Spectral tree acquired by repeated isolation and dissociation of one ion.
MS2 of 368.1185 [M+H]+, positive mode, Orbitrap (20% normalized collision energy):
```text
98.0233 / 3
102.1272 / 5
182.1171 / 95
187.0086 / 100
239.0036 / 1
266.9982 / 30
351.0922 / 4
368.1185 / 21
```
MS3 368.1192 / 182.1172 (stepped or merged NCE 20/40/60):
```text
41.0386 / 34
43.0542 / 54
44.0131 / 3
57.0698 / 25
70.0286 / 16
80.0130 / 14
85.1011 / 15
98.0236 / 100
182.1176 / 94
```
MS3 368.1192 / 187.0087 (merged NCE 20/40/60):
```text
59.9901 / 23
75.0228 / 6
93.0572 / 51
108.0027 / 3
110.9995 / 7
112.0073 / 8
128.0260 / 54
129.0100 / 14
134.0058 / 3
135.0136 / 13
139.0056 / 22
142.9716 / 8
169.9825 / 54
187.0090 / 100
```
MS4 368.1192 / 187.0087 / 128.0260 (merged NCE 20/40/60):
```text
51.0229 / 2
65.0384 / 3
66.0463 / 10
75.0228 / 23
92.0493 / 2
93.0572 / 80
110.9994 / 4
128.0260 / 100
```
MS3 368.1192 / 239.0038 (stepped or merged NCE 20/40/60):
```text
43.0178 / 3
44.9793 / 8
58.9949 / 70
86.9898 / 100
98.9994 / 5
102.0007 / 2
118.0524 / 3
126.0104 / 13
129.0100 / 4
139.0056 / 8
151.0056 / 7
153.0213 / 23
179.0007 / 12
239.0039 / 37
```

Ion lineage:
C17H23ClN3O2S+, minus C7H7ClN2S gives C10H16NO2+
C17H23ClN3O2S+, minus C10H15NO2 gives C7H8ClN2S+, minus CHNS gives C6H7ClN+
C17H23ClN3O2S+, minus C7H15NO gives C10H8ClN2OS+
- Which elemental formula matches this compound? C17H22ClN3O2S
- Annotated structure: CCCCCCNC(=O)CC1SC(Nc2ccc(Cl)cc2)=NC1=O
